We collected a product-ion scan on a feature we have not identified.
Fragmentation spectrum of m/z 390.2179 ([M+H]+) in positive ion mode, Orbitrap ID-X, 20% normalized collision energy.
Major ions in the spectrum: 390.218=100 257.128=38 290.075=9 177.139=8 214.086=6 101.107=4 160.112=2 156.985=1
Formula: C24H27N3O2
Smiles: Cc1ccc2cc(CCC(=O)NCCN3CCc4ccccc4C3)c(=O)[nH]c2c1
Name: 3-(2-HYDROXY-7-METHYLQUINOLIN-3-YL)-N-[2-(1,2,3,4-TETRAHYDROISOQUINOLIN-2-YL)ETHYL]PROPANAMIDE
